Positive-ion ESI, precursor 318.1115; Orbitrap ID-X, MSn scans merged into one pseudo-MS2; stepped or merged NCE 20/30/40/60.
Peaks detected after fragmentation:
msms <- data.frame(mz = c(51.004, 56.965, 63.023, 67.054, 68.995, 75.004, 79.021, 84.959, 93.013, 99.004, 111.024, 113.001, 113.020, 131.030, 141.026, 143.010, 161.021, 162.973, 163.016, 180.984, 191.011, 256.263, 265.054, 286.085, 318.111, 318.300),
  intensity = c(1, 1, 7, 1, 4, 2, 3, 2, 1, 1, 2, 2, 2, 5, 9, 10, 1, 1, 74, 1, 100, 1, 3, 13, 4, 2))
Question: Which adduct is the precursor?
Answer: [M+H-H2O]+
Question: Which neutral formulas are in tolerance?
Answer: C15H17F4NO3 (+1.0 ppm), C13H14FN7O3 (+1.7 ppm), C11H19FN5O4P (-3.2 ppm); 35 CHNOPSFCl formulas within 5 ppm
Question: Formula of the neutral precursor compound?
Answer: C15H17F4NO3
Question: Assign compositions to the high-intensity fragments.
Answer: 286.085 C14H12F4NO+; 191.011 C8H3F4O+; 163.016 C7H3F4+
Question: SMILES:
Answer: COCC1(O)CCN(C(=O)c2cc(C(F)(F)F)ccc2F)CC1
Question: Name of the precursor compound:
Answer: 1-[2-fluoro-5-(trifluoromethyl)benzoyl]-4-(methoxymethyl)piperidin-4-ol
